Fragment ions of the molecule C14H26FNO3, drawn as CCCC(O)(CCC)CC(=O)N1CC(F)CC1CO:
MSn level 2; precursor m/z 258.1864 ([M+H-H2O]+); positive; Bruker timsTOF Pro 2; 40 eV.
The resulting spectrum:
+++ 30-100%: [102.0718; 120.0825; 82.0663]
++ 5-30%: [82.0297; 69.0710; 80.0503; 118.0666; 100.0759; 83.0499]
+ 0-5%: [97.1017; 98.0608; 67.0414; 85.0458]
